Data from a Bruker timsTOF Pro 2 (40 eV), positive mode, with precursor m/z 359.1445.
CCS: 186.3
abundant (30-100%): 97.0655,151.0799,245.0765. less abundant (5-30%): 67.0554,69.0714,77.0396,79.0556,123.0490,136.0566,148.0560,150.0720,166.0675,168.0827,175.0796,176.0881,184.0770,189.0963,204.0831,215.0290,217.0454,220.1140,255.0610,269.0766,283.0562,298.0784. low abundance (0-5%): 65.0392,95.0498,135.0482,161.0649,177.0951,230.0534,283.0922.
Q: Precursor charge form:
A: [M+H]+
Q: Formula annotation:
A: C16H23FN2O4S
Q: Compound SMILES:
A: CNS(=O)(=O)c1ccc(N2CC(C)OC3(CCOCC3)C2)c(F)c1
